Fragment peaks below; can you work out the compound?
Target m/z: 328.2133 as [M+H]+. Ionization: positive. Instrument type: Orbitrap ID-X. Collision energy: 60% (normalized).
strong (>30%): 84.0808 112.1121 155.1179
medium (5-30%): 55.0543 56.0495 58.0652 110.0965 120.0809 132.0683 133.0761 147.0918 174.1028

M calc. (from [M+H]+): 328.2133 - 1.0073 = 327.2060 Da
Neutral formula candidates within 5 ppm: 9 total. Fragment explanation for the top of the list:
C18H25N5O +0.3 ppm, 100%
C18H33NS2 +1.8 ppm, 56%
C15H26FN5O2 -3.1 ppm, 94%
C13H25F4N5 +4.3 ppm, 56%
C16H30N3O2P -4.7 ppm, 94%
The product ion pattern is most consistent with C18H25N5O (mass error +0.3 ppm, RDBE 9).
Main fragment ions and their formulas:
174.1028 C10H12N3+, loss of C8H14N2O
155.1179 C8H15N2O+, loss of C10H11N3
112.1121 C7H14N+, loss of C11H12N4O
110.0965 C7H12N+, loss of C11H14N4O
84.0808 C5H10N+, loss of C13H16N4O; tetrahydropyridinium (piperidine type)
58.0652 C3H8N+, loss of C15H18N4O
56.0495 C3H6N+, loss of C15H20N4O
55.0543 C4H7+, loss of C14H19N5O
Parts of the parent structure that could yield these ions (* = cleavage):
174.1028 *Nc1ccnn1-c1ccccc1C
155.1179 *C(=O)NC1CCN(CC)CC1
112.1121 *C1CCN(CC)CC1
110.0965 *C1CCN(CC)CC1
Taken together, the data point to 1-(1-ethylpiperidin-4-yl)-3-[1-(2-methylphenyl)-1H-pyrazol-5-yl]urea (C18H25N5O; n1(-c2ccccc2C)nccc1NC(=O)NC1CCN(CC)CC1).
